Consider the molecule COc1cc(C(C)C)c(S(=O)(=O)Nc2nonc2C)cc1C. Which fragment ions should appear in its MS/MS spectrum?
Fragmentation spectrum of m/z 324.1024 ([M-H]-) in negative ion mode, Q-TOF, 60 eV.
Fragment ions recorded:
[
- 133.066 [1000]
- 149.060 [515]
- 147.081 [482]
- 148.088 [429]
- 228.046 [409]
- 164.085 [402]
- 133.102 [218]
- 106.042 [179]
- 79.958 [176]
- 63.963 [142]
- 211.043 [140]
- 132.058 [115]
- 173.070 [113]
- 188.095 [90]
- 134.037 [90]
- 252.057 [81]
]
CCS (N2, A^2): 175.7
